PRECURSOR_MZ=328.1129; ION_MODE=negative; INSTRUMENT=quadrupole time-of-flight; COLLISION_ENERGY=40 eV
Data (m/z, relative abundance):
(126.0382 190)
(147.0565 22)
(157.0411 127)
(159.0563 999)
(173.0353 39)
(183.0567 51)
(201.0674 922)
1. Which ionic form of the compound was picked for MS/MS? [M-H]-
2. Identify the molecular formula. C17H19N3O2S
3. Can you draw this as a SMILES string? CC(C)c1ncc(C(=O)Nc2ccc3c(c2)CCCC(=O)N3)s1
4. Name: N-(2-oxo-2,3,4,5-tetrahydro-1H-1-benzazepin-7-yl)-2-(propan-2-yl)-1,3-thiazole-5-carboxamide
